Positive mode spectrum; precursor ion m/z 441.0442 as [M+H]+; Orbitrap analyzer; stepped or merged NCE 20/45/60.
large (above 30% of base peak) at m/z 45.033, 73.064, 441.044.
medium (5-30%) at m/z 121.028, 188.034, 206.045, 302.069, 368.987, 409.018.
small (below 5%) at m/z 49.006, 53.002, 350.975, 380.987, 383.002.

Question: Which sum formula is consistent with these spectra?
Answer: C21H17BrN2O4
Question: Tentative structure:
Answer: o1c2ccccc2c(=O)c2c(=O)n(CCCOC)c(-c3ccc(Br)cc3)nc12
